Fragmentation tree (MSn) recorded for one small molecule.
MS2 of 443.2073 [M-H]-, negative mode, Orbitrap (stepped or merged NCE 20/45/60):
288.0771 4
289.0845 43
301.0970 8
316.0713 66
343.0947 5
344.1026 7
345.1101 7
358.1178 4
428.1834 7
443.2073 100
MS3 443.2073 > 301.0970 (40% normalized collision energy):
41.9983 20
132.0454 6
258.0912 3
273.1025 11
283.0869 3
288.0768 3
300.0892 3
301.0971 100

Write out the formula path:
C26H27N4O3- -(C7H14N2O)-> C19H13N2O2-
- Anyone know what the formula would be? C26H28N4O3
- Chemical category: Amino acids, peptides, and analogues
- Report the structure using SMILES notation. O=C1Nc2ccc(NC(=O)CCN3CCCCC3)cc2C1=Cc1c[nH]c2ccc(OC)cc12
